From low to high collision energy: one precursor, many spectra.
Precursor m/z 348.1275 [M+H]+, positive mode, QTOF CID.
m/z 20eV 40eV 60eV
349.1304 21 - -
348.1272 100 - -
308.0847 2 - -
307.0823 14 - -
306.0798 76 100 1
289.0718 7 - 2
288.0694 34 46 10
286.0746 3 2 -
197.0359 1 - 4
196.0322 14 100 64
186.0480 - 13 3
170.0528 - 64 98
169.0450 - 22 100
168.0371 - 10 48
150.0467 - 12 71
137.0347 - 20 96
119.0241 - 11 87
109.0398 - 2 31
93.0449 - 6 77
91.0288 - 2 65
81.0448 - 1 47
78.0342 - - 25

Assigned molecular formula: C16H15F2N5O2. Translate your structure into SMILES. CC(C)Oc1ncccc1NC(=O)c1ccc2nnc(C(F)F)n2c1.
